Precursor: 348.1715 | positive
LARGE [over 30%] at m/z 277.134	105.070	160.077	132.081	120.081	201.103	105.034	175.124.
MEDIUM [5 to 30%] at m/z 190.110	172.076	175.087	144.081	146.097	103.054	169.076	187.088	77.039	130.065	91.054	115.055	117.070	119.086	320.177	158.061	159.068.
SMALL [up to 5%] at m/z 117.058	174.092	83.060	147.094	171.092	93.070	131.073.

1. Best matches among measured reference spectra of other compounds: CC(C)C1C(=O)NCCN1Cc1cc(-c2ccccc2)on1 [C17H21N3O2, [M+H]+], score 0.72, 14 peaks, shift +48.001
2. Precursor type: [M+H]+
3. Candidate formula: C21H21N3O2
4. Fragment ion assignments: 277.134 C18H17N2O+, 160.077 C10H10NO+, 132.081 C9H10N+, 120.081 C8H10N+, 105.070 C8H9+
5. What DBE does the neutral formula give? 13
6. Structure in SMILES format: Cc1ccccc1C1C(=O)NCCN1Cc1cc(-c2ccccc2)on1
7. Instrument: Bruker timsTOF Pro 2
8. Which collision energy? 40 eV
9. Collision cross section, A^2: 188.2
